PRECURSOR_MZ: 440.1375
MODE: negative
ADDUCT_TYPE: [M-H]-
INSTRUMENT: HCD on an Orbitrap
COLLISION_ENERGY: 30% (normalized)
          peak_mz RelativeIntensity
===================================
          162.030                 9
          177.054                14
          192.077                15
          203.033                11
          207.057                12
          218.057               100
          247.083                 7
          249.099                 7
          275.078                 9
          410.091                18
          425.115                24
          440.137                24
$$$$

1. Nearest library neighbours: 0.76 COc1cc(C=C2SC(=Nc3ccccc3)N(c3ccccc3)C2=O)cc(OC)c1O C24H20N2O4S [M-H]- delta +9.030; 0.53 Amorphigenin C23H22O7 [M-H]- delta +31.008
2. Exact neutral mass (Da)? 441.1448
3. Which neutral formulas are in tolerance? C21H20FN5O5 (-0.2 ppm), C15H25ClF5N3O4 (-1.4 ppm), C16H29ClFN5O2S2 (+2.8 ppm), C24H27NO3S2 (+3.5 ppm), C16H29ClN3O7P (+3.7 ppm); 107 CHNOPSFCl formulas within 5 ppm
4. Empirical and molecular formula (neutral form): C21H20FN5O5
5. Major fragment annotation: 425.115 C20H16FN5O5-, 410.091 C19H13FN5O5-, 218.057 C10H8N3O3-
6. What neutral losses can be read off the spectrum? CH3 (a methyl radical) to 425.115
7. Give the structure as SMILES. N(C(=O)CN1C(=O)NC(C)(c2ccc(F)cc2)C1=O)c1nc2cc(OC)c(OC)cc2[nH]1
